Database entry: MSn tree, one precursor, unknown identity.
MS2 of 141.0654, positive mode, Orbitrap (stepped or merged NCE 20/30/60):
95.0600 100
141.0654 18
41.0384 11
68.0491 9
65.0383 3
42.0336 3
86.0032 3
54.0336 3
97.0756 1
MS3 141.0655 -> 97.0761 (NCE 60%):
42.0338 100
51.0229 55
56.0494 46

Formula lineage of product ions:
C6H9N2O2+ -(CO2)-> C5H9N2+
Name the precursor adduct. [M+H]+. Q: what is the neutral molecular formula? C6H8N2O2. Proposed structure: n1(CC(=O)O)cc(C)cn1.
